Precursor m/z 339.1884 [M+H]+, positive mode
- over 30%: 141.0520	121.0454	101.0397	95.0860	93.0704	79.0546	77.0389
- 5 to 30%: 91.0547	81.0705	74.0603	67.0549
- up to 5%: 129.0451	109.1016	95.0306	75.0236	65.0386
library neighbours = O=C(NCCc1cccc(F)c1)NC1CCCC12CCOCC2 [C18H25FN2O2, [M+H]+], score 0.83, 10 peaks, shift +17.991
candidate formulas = C11H24F2N8S (-0.4 ppm), C18H24F2N2O2 (+1.6 ppm), C11H27N6O4P (-6.0 ppm), C13H27FN4O3S (+6.9 ppm), C13H22F4N6 (-9.1 ppm); 35 CHNOPSFCl formulas within 10 ppm
formula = C18H24F2N2O2
fragments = 141.0520 C8H7F2+; 95.0860 C7H11+; 93.0704 C7H9+; 91.0547 C7H7+; 79.0546 C6H7+; 77.0389 C6H5+; 74.0603 C3H8NO+; 67.0549 C5H7+
diagnostic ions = 91.0547 = benzyl/tropylium; 77.0389 = phenyl
smiles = O=C(NCCc1ccc(F)cc1F)NC1CCOC2(CCCC2)C1
instrument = Bruker timsTOF Pro 2
collision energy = 60 eV
ccs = 174.5
